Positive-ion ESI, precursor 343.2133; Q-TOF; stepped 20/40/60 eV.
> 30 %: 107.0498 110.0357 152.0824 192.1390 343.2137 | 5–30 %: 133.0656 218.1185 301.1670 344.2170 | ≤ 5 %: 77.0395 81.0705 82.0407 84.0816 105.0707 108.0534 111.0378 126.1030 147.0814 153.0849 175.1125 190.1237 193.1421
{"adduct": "[M+H]+", "fragments": "301.1670 C16H21N4O2+; 218.1185 C13H16NO2+; 192.1390 C12H18NO+; 152.0824 C7H10N3O+; 133.0656 C9H9O+; 110.0357 C4H4N3O+; 107.0498 C7H7O+", "neutral_losses": "C3H6 (propene) to 301.1670", "formula": "C19H26N4O2", "rdbe": "9", "smiles": "N1(C(=O)Nc2cnn(C(C)C)c2)CCCCC1Cc1ccc(O)cc1"}
